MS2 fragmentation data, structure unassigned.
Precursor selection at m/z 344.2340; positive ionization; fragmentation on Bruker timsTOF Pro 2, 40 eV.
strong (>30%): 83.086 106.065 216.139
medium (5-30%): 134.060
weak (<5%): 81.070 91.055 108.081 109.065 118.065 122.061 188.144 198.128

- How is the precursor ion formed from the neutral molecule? [M+H]+
- How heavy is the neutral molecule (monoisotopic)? 343.2260
- Interpret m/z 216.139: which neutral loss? C6H12N2O
- what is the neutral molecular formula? C20H29N3O2
- DBE: 8
- Which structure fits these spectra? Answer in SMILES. CC(=O)N1CCN(Cc2ccccc2NC(=O)C2CCCCC2)CC1
